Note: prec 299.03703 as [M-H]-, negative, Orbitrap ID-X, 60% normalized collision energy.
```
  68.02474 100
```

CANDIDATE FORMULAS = C9H15ClFN2O4P (+0.4 ppm), C17H5FN4O (-1.4 ppm), C11H13ClN4O2S (-1.6 ppm); 35 CHNOPSFCl formulas within 5 ppm
FORMULA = C11H13ClN4O2S
FRAGMENTS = 68.02474 C2H2N3-
SMILES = CC(CNS(=O)(=O)c1ccc(Cl)cc1)n1cncn1
NAME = 4-Chloro-N-(2-[1,2,4]triazol-1-yl-propyl)-benzenesulfonamide
